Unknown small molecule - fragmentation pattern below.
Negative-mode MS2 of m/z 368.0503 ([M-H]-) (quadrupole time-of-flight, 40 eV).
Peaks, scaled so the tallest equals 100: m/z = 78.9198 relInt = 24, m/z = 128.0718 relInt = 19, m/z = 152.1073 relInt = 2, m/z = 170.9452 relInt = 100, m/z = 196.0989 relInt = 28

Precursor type [M-H]-; M(neutral) = 368.0503 + 1.0073 = 369.0576 Da.
The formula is C16H20BrNO4 (0.0 ppm, RDBE 7).
Product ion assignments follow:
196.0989 C10H14NO3-, loss of C6H5BrO
170.9452 C6H4BrO-, loss of C10H15NO3
128.0718 C6H10NO2-, loss of C10H9BrO2
78.9198 Br-, loss of C16H19NO4; bromide
Substructure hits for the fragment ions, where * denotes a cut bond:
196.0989 *CCCC(=O)N1CCC(C(=O)O)CC1
170.9452 *Oc1ccccc1Br
128.0718 *N1CCC(C(=O)O)CC1
This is 1-[4-(2-bromophenoxy)butanoyl]piperidine-4-carboxylic acid (C16H20BrNO4): C(COc1ccccc1Br)CC(=O)N1CCC(C(=O)O)CC1
